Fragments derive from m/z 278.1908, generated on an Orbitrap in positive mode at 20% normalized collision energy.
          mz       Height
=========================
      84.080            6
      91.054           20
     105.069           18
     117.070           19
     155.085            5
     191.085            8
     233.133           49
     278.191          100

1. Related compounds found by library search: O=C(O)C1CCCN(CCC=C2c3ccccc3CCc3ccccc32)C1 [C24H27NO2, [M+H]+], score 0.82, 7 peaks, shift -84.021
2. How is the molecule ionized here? [M+H]+
3. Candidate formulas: C20H23N (+1.7 ppm), C17H24FNO (-2.4 ppm), C10H21F2N7 (+3.2 ppm); 4 CHNOPSFCl formulas within 5 ppm
4. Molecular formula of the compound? C20H23N
5. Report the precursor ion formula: C20H24N+
6. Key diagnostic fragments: 91.054 = benzyl/tropylium
7. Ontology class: Benzenoids > Dibenzocycloheptenes
8. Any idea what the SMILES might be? CN(C)CCC=C1c2ccccc2CCc2ccccc21
9. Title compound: amitriptyline
